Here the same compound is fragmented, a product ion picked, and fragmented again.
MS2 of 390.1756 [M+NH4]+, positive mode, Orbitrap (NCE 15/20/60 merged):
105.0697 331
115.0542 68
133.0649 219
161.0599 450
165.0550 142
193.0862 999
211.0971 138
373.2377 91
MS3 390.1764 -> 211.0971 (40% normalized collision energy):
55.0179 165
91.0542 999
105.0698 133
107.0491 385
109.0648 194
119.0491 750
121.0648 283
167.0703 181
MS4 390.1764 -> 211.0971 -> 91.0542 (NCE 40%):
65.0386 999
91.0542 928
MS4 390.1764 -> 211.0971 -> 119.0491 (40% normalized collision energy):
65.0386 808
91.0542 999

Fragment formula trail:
C17H28NO9+ -(C6H13NO5)-> C11H15O4+ -(C4H8O4)-> C7H7+
C17H28NO9+ -(C6H13NO5)-> C11H15O4+ -(C3H8O3)-> C8H7O+
FORMULA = C17H24O9
CLASS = Organic oxygen compounds > Organooxygen compounds > Carbohydrates and carbohydrate conjugates
NP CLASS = Terpenoids / Monoterpenoids
SMILES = COc1cc(C=CCO)cc(OC)c1OC1OC(CO)C(O)C(O)C1O
NAME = Syringin
REPORTED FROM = Eleutherococcus senticosus, Viscum album, Magnolia obovata, Magnolia sieboldii and 78 more
